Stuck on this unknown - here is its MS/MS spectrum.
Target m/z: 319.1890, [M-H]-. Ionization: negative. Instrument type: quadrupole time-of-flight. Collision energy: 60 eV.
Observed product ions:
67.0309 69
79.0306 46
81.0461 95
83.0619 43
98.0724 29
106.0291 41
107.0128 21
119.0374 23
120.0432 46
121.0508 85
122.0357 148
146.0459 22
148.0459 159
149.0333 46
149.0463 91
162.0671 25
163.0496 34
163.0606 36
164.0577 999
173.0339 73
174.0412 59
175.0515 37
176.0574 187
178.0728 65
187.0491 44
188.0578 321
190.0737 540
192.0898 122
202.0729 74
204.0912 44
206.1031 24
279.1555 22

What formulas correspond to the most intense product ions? 190.0737 C8H8N5O-, 188.0578 C8H6N5O-, 164.0577 C6H6N5O-. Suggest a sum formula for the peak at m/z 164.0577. C6H6N5O-. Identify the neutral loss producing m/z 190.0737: C7H15NO. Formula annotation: C15H24N6O2. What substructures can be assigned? alcohol, tertiary amine, aniline nitrogen, piperazine, pyrazole, pyrimidine. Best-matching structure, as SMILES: n1cc2c(=O)[nH]c(N3CCN(CC(C)(C)O)CC3C)nc2n1C.
